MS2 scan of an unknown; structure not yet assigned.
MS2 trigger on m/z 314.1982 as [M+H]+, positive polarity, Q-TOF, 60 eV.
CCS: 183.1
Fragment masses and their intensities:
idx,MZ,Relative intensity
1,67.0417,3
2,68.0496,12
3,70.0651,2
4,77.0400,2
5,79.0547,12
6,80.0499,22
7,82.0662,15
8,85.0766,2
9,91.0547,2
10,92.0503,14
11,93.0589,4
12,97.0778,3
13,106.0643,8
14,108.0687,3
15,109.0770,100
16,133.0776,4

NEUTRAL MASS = 313.1903
PRECURSOR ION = C17H24N5O+
FORMULA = C17H23N5O
GROUPS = amide; tertiary amine; pyridine; piperazine; pyrazole
SMILES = Cc1cc(C)n(CC(=O)N2CCN(Cc3ccncc3)CC2)n1
NAME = 2-(3,5-dimethyl-1H-pyrazol-1-yl)-1-{4-[(pyridin-4-yl)methyl]piperazin-1-yl}ethan-1-one
